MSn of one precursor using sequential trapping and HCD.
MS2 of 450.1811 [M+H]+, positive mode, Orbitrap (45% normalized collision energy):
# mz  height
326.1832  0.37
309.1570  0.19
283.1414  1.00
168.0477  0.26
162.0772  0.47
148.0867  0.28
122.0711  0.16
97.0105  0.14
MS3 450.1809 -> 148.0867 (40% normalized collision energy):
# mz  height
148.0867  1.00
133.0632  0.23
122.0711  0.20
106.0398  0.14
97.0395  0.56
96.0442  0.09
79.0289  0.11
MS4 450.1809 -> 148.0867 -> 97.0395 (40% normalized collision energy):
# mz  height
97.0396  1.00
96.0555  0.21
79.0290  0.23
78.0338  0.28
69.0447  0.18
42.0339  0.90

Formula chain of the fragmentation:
C21H24N9OS+ -(C13H14N6OS)-> C8H10N3+
formula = C21H23N9OS
smiles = O=C(Cc1cccs1)NCCn1ncc2c(N3CCN(c4ncccn4)CC3)ncnc21
